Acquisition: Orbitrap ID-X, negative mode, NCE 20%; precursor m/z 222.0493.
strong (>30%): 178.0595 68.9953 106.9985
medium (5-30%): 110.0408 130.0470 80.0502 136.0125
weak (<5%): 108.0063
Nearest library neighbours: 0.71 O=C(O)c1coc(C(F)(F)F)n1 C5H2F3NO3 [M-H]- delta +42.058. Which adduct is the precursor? [M-H]-. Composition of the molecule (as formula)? C7H8F3N3O2. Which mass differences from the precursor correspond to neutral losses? CO2 (carbon dioxide) to 178.0595. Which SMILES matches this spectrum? CC(C)n1nnc(C(=O)O)c1C(F)(F)F. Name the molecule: 1-(propan-2-yl)-5-(trifluoromethyl)-1H-1,2,3-triazole-4-carboxylic acid.
